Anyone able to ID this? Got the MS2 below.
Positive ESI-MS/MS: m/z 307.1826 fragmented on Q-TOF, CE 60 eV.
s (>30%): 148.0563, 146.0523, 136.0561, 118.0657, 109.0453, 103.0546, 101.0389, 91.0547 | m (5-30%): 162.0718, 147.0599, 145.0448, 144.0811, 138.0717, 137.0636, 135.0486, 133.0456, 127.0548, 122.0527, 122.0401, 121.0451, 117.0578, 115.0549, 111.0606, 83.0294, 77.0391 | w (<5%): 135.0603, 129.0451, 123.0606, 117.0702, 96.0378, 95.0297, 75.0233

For [M+H]+ the neutral molecule weighs 307.1826 - 1.0073 = 306.1753.
20 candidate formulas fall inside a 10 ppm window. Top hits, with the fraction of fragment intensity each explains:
C17H23FN2O2 +3.2 ppm, 100%
C10H20F2N8O +8.2 ppm, 51%
C12H21F3N6 -8.7 ppm, 54%
C22H23F -10.0 ppm, 65%
Checked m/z 148.0563 again - fits C9H7FN+ under C17H23FN2O2, nothing fits under C22H23F.
The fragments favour C17H23FN2O2 (+3.2 ppm; RDBE 7).
Candidate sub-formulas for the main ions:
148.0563 C9H7FN+, loss of C8H17NO2
146.0523 C10H7F+, loss of C7H17N2O2
136.0561 C8H7FN+, loss of C9H17NO2
109.0453 C7H6F+, loss of C10H18N2O2; fluorobenzyl
91.0547 C7H7+, loss of C10H17FN2O2; benzyl/tropylium
Here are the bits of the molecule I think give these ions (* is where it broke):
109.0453 *C(*)c1cccc(F)c1
Verdict: O=C(NCCC1CCC1)N1CCOC(c2cccc(F)c2)C1 (formula C17H23FN2O2).
